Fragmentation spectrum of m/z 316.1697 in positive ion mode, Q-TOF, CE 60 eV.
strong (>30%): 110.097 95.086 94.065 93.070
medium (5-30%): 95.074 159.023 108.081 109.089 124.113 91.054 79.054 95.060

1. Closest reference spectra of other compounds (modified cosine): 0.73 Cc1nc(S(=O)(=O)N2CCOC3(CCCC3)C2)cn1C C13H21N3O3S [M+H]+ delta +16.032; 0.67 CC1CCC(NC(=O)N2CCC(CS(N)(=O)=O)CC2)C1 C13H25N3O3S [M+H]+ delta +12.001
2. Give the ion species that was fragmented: [M+H]+
3. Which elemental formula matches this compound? C14H25N3O3S
4. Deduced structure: c1(C)nc(S(=O)(=O)N(C)C2CC(C)(OC)C2(C)C)cn1C
5. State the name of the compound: N-(3-methoxy-2,2,3-trimethylcyclobutyl)-N,1,2-trimethyl-1H-imidazole-4-sulfonamide
